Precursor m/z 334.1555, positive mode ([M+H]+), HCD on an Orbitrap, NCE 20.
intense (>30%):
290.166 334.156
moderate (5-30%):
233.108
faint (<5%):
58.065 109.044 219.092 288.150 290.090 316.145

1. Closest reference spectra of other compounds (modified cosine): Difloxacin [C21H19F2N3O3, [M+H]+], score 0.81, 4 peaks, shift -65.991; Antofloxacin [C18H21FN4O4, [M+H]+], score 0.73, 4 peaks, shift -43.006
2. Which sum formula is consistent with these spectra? C17H20FN3O3
3. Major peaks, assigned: 290.166 C16H21FN3O+
4. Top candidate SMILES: CCn1cc(C(=O)O)c(=O)c2cc(F)c(N3CCN(C)CC3)cc21
5. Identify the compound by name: Pefloxacin
